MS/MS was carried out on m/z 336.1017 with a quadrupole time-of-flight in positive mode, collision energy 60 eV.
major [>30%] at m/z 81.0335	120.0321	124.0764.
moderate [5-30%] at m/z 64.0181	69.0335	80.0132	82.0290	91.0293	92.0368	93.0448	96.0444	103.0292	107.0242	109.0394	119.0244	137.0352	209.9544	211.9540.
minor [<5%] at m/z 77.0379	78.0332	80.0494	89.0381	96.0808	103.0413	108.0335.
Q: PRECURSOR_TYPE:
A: [M+H]+
Q: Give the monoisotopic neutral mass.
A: 335.0940
Q: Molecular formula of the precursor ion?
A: C15H18N3O4S+
Q: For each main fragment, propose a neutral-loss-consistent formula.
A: 124.0764 C7H10NO+; 120.0321 C6H4N2O+; 96.0444 C5H6NO+; 93.0448 C5H5N2+; 81.0335 C5H5O+
Q: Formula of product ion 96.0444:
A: C5H6NO+
Q: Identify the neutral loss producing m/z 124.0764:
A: C8H8N2O3S
Q: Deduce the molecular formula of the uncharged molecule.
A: C15H17N3O4S
Q: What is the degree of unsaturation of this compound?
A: 9
Q: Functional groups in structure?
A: sulfonamide; pyridine; furan
Q: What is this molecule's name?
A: N,3-diethyl-N-[(furan-3-yl)methyl]-[1,2]oxazolo[5,4-b]pyridine-5-sulfonamide
Q: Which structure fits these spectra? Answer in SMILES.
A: CCc1noc2ncc(S(=O)(=O)N(CC)Cc3ccoc3)cc12
